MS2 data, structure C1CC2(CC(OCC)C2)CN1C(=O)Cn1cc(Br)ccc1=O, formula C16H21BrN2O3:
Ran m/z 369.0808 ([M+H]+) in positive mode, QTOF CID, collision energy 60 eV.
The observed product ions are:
```text
{78.0347, 182}
{79.0420, 214}
{155.9444, 263}
{156.1395, 30}
{157.9605, 999}
{185.9554, 488}
{213.9489, 46}
```
Ion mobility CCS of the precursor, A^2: 182.6
